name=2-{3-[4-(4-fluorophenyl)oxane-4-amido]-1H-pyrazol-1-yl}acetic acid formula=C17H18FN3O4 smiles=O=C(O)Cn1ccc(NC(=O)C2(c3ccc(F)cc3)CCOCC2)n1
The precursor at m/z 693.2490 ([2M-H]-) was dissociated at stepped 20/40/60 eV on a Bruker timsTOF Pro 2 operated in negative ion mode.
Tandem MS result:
       m/e  Rel. Int. Annotation
================================
   346.121       1000 C17H17FN3O4-
   108.019        134   C4H2N3O-
   222.093        102 C12H13FNO2-
   302.131         98 C16H17FN3O2-
   247.088         43
CCS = 252.9
